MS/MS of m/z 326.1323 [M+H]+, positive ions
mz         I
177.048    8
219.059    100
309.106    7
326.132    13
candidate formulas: C18H19N3OS (+0.4 ppm), C10H20F5N3OS (+0.9 ppm), C15H20FN3O2S (-3.1 ppm), C12H22Cl2FN5 (+4.3 ppm); 21 CHNOPSFCl formulas within 5 ppm
formula: C18H19N3OS
fragments: 309.106 C18H17N2OS+, 219.059 C11H11N2OS+, 177.048 C9H9N2S+
neutral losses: H3N (ammonia) to 309.106
smiles: Cc1ccc(NCc2nc3sc4c(c3c(=O)[nH]2)CCCC4)cc1
instrument: Orbitrap ID-X
collision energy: NCE 30
